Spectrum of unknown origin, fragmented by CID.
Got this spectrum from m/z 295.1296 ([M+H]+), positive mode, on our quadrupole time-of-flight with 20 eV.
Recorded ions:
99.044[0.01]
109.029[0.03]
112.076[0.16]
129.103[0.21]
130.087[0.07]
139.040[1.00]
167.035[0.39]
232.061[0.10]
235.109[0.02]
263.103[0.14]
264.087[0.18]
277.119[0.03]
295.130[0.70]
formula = C14H18N2O5
name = methyl 2-{3-[(1-methyl-6-oxopiperidin-3-yl)carbamoyl]furan-2-yl}acetate
smiles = COC(=O)Cc1occc1C(=O)NC1CCC(=O)N(C)C1
